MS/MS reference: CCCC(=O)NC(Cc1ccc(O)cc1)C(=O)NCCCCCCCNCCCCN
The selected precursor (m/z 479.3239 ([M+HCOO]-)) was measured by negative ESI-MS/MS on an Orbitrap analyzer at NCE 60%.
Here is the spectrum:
[257.2338(100) "C13H29N4O-",73.0402(6),119.0497(6) "C8H7O-",44.9977(4),327.2752(4) "C17H35N4O2-",346.2483(3),255.2182(3) "C13H27N4O-",126.0555(2) "C6H8NO2-",98.0606(2) "C5H8NO-"]
